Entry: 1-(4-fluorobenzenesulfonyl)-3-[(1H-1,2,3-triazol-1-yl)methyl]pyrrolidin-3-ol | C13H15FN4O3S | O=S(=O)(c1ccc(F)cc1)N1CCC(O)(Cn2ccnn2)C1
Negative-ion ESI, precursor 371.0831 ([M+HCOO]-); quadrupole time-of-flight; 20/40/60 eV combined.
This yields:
(68.0246 17), (95.0295 24), (158.9920 81), (242.0292 100), (297.0452 14), (325.0778 82), (371.0830 13)
CCS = 173.6
